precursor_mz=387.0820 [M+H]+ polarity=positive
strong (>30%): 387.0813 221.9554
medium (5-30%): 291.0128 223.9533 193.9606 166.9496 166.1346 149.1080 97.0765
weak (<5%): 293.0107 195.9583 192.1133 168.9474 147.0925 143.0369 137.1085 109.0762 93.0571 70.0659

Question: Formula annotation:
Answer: C18H19BrN4O
Question: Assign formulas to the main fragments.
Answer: 291.0128 C13H12BrN2O+; 221.9554 C9H5BrNO+; 193.9606 C8H5BrN+
Question: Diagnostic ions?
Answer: 70.0659 = pyrrolinium (proline/pyrrolidine immonium)
Question: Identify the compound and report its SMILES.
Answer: c12cc(C(=O)N3CCCC3c3cn(C)nc3C)[nH]c1cccc2Br
Question: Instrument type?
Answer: Bruker timsTOF Pro 2
Question: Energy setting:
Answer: stepped 20/40/60 eV
Question: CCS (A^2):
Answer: 192.4
